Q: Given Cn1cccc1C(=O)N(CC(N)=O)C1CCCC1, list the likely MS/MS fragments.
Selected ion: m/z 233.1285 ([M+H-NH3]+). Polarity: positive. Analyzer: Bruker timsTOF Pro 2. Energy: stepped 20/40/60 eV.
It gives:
strong (>30%): 108.0447
medium (5-30%): 80.0495 94.0653
weak (<5%): 233.1283
